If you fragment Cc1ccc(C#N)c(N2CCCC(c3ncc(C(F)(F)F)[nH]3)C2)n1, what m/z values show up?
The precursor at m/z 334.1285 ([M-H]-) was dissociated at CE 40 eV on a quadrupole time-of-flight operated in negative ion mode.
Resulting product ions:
132.057,100  148.025,96  274.109,54
334.128,48  294.115,40  189.064,25
201.064,22  247.098,19
Ion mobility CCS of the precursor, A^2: 184.7
